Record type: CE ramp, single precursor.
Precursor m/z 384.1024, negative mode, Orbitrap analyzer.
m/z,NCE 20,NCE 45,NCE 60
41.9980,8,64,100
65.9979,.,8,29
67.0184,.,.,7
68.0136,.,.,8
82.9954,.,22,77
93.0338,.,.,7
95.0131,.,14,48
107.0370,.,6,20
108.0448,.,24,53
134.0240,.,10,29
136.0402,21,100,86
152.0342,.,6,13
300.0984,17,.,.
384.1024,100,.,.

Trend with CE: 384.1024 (C19H18N3O4S-) dominant early, 41.9980 (CNO-) dominant late.
1. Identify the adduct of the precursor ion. [M-H]-
2. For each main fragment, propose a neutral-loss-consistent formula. 300.0984 C15H14N3O4-, 152.0342 C7H6NO3-, 136.0402 C7H6NO2-, 134.0240 C7H4NO2-, 108.0448 C6H6NO-, 107.0370 C6H5NO-, 82.9954 C4H3S-, 41.9980 CNO-
3. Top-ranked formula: C19H19N3O4S
4. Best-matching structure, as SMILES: O=C(NC1CC2CC1N(C(=O)Nc1ccc3c(c1)OCO3)C2)c1cccs1
